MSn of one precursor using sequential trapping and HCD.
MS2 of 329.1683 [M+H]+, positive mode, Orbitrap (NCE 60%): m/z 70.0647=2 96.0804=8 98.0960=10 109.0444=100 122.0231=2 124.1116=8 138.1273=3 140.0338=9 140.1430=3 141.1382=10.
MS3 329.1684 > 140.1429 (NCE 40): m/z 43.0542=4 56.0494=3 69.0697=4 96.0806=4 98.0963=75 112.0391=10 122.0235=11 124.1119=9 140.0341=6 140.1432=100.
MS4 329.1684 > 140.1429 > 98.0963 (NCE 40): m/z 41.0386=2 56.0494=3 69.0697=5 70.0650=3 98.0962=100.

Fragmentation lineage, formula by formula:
C16H26FN2O2S+ -(C7H8FNO2S)-> C9H18N+ -(C3H6)-> C6H12N+
1. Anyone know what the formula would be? C16H25FN2O2S
2. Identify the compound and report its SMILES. CC(C)N1CCC(CNS(=O)(=O)Cc2ccc(F)cc2)CC1
